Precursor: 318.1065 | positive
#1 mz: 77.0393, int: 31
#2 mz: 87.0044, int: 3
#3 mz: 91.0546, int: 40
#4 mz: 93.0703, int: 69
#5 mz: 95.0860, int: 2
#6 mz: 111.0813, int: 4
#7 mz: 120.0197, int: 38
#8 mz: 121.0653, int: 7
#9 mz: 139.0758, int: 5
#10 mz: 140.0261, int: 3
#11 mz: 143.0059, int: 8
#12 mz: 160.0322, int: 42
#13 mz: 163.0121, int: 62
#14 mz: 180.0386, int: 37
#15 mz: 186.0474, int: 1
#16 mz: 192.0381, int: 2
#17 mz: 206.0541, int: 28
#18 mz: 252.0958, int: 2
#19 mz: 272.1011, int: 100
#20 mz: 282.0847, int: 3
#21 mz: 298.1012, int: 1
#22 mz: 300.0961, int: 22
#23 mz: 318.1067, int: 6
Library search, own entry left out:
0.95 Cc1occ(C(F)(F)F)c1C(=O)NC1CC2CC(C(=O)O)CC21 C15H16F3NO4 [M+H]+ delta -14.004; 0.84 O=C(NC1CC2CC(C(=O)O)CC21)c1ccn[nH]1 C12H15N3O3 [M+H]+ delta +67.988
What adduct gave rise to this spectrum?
[M+H]+
Formula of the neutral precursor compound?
C13H14F3N3O3
Parent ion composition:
C13H15F3N3O3+
Assign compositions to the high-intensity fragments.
272.1011 C12H13F3N3O+, 206.0541 C7H7F3N3O+, 180.0386 C5H5F3N3O+, 163.0121 C5H2F3N2O+, 160.0322 C5H4F2N3O+, 120.0197 C5H2N3O+, 93.0703 C7H9+, 91.0546 C7H7+
Report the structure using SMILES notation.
O=C(NC1CC2CC(C(=O)O)CC21)c1[nH]ncc1C(F)(F)F
Instrument:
Bruker timsTOF Pro 2
Which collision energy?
stepped 20/40/60 eV
CCS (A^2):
167.1
